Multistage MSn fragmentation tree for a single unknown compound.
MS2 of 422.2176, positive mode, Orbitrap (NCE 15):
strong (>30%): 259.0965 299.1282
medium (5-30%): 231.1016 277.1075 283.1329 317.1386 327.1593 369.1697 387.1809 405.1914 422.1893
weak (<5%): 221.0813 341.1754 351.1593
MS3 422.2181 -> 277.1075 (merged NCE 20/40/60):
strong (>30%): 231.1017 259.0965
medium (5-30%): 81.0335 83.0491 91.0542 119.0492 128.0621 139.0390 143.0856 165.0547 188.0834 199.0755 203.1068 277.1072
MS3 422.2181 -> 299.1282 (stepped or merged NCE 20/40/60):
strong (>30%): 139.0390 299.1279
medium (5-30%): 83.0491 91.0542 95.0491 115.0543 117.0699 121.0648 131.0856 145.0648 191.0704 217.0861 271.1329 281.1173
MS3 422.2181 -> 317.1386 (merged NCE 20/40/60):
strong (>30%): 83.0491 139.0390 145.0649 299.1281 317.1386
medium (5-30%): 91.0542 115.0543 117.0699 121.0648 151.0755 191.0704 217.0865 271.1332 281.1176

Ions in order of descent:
C22H32NO7+ -(C7H15NO2)-> C15H17O5+
C22H32NO7+ -(C4H13NO3)-> C18H19O4+
C22H32NO7+ -(C4H11NO2)-> C18H21O5+
{"adduct": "[M+NH4]+", "formula": "C22H28O7", "name": "Asteltoxin C", "smiles": "COc1cc(=O)oc(C=CC=CC=CC2OC3OC(C)C(C)(O)C3(C)C2O)c1C"}
